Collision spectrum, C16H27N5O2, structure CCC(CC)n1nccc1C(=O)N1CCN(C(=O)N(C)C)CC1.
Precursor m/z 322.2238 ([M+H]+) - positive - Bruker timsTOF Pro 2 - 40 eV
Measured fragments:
- major, >30%: 95.025 [C4H3N2O+] / 113.072 [C5H9N2O+]
- moderate, 5-30%: 72.045 [C3H6NO+] / 207.089 [C9H11N4O2+]
